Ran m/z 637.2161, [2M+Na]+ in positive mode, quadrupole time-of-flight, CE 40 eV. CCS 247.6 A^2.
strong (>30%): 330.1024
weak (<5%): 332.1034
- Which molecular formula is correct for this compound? C15H15F2N3O2
- Which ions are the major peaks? 330.1024 C15H15F2N3NaO2+
